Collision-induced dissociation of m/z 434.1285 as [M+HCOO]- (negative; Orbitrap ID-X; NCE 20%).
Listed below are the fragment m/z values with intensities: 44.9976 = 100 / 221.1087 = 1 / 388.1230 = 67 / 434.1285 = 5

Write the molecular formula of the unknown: C20H21ClFN3O2. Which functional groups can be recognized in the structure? lactam, urea, benzene ring, aryl fluoride, aryl chloride. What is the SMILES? O=C(NCc1ccc(Cl)cc1)NCC1CC(=O)N(Cc2ccc(F)cc2)C1.
